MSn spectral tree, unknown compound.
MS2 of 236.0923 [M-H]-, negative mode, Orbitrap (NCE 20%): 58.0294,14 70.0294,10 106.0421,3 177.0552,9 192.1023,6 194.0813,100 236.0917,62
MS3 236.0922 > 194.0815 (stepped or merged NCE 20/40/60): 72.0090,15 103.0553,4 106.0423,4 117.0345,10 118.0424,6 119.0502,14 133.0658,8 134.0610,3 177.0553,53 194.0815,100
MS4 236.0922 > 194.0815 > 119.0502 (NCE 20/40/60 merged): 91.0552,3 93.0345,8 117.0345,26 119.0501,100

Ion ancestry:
C12H14NO4- -(C2H2O)-> C10H12NO3- -(C2H5NO2)-> C8H7O-
1. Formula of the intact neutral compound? C12H15NO4
2. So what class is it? Organic acids and derivatives > Carboxylic acids and derivatives > Amino acids, peptides, and analogues
3. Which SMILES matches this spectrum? COc1ccc(CC(NC(C)=O)C(=O)O)cc1
4. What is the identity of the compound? 2-acetamido-3-(4-methoxyphenyl)propanoic Acid
